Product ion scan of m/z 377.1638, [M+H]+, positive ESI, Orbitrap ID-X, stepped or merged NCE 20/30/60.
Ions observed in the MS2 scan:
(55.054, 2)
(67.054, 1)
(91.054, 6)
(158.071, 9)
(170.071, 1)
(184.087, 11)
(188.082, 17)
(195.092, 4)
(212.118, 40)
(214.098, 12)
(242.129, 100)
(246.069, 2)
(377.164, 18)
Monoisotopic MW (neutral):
376.1569
Annotated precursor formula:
C18H25N4O3S+
Q: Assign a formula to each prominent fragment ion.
242.129 C14H16N3O+, 214.098 C12H12N3O+, 212.118 C13H14N3+, 188.082 C10H10N3O+, 184.087 C11H10N3+
Any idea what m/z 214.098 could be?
C12H12N3O+
Interpret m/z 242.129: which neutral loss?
C4H9NO2S
What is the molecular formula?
C18H24N4O3S
Double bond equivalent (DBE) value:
9
Which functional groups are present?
aniline nitrogen, nitrile, sulfonamide, pyridine, piperidine
Translate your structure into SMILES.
CN(C1CCCN(c2nc3c(cc2C#N)COCC3)C1)S(=O)(=O)C1CC1
